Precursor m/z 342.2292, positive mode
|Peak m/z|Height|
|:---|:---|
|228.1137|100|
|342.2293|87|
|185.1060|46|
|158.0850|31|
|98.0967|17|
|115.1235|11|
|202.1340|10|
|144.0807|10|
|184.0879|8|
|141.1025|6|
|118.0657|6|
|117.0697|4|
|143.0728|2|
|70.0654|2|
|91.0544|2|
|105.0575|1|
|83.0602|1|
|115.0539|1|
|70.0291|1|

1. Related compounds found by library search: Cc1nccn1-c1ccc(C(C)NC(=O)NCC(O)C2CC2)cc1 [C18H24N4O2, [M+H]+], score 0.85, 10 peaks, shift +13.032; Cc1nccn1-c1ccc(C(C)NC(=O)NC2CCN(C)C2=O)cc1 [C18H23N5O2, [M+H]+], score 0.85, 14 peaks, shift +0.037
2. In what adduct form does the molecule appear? [M+H]+
3. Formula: C19H27N5O
4. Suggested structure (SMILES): Cc1nccn1-c1ccc(C(C)NC(=O)NC2CCN(C)CC2)cc1
5. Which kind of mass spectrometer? Bruker timsTOF Pro 2
6. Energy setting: stepped 20/40/60 eV
7. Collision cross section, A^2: 199.4
